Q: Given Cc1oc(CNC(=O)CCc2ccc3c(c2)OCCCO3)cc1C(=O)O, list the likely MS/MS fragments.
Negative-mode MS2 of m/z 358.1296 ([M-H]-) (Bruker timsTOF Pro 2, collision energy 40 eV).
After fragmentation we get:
**Large** 157.0764 200.0818 [C13H12O2-] 312.1356 [C19H20O4-]
**Medium** 110.0602 [C6H8NO-]
**Small** 313.1340 118.0282 [C7H4NO-] 111.0442 [C6H7O2-]
CCS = 186.8
